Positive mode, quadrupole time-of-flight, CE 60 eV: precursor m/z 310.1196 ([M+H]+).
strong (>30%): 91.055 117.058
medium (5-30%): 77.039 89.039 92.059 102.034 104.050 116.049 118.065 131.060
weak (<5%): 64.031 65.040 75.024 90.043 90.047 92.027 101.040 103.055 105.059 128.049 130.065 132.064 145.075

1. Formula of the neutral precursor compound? C17H15N3O3
2. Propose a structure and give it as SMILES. NC(=O)c1ccccc1OCc1nc(Cc2ccccc2)no1
